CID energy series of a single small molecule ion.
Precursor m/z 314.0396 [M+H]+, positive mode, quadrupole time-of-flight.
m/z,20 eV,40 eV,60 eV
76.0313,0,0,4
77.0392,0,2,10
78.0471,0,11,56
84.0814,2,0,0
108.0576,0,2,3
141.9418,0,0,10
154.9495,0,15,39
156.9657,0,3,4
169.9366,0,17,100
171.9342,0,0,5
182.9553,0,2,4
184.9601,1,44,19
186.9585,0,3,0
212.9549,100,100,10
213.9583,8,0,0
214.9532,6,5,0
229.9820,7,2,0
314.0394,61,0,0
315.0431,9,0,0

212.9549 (C8H6BrO2+) rules the low-energy spectrum, and 169.9366 (C6H3BrO+) rules the high-energy one.
formula	C13H16BrNO3
smiles	COc1ccc(Br)c(C(=O)NC2CCOC2C)c1
